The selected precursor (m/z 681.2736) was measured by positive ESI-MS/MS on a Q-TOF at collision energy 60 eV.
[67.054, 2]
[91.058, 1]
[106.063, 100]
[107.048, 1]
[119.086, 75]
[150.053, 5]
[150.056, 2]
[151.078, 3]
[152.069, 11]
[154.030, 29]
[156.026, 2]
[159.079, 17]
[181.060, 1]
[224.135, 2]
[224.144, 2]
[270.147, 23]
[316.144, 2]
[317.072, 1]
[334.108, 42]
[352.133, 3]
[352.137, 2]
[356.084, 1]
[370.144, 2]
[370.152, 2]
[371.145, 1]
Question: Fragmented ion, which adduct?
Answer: [2M+Na]+
Question: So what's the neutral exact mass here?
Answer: 329.1427
Question: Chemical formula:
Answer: C19H20FNO3
Question: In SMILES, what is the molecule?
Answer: COc1ccc(CC(=O)N2CCCc3ccc(F)cc32)cc1OC
Question: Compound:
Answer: 2-(3,4-dimethoxyphenyl)-1-(7-fluoro-1,2,3,4-tetrahydroquinolin-1-yl)ethan-1-one
